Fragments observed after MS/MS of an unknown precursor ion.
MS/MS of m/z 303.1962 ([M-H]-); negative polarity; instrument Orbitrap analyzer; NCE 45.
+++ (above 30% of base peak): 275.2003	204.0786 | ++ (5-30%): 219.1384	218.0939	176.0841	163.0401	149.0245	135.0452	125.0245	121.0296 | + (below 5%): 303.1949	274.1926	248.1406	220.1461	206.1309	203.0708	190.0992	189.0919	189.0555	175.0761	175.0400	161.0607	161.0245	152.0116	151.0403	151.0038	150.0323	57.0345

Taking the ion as [M-H]-, the neutral mass is 303.1962 + 1.0073 = 304.2035 Da.
At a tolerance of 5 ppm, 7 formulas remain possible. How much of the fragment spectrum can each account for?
C19H28O3 -1.2 ppm, 99%
C14H29ClN4O +1.6 ppm, 76%
C13H29N4O2P +2.2 ppm, 63%
C12H28N6OS -3.5 ppm, 79%
With C19H28O3, the peak at m/z 275.2003 becomes C18H27O2-; with C12H28N6OS it stays unassigned.
C19H28O3 (-1.2 ppm, RDBE 6) gives the best fit to the product ions.
Candidate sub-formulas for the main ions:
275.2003 C18H27O2-, loss of carbon monoxide (CO)
219.1384 C14H19O2-, loss of C5H8O
218.0939 C13H14O3-, loss of C6H13
204.0786 C12H12O3-, loss of C7H15
176.0841 C11H12O2-, loss of C8H15O
163.0401 C9H7O3-, loss of C10H20
149.0245 C8H5O3-, loss of C11H22
135.0452 C8H7O2-, loss of C11H20O
121.0296 C7H5O2-, loss of C12H22O
Parts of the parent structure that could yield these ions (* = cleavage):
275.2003 *c1c(O)c(CC=C(C)C)cc(O)c1CCCCCCC
218.0939 *Cc1c(O)cc(CC=C(C)C)c(O)c1C=O
204.0786 *c1c(O)cc(CC=C(C)C)c(O)c1C=O
176.0841 *c1c(O)cc(CC=C(C)C)c(O)c1*
Classification: Lipids and lipid-like molecules > Prenol lipids > Quinone and hydroquinone lipids
Identification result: Flavoglaucin (C19H28O3) with SMILES CCCCCCCc1c(O)cc(CC=C(C)C)c(O)c1C=O.
